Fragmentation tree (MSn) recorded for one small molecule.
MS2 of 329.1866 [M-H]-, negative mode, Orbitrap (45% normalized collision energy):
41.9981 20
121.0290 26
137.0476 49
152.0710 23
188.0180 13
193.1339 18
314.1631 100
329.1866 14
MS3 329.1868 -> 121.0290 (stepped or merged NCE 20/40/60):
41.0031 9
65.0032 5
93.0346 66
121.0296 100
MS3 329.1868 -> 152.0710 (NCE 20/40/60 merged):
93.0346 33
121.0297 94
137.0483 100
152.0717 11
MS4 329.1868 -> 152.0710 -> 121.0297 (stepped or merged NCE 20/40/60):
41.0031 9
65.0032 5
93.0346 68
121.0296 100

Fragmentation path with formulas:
C19H25N2O3- -(C12H20N2O)-> C7H5O2-
C19H25N2O3- -(C11H15NO)-> C8H10NO2- -(CH5N)-> C7H5O2-
Q: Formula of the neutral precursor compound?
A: C19H26N2O3
Q: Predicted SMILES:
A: COc1ccc(CNC(=O)NC23CC4CC(CC(C4)C2)C3)cc1O
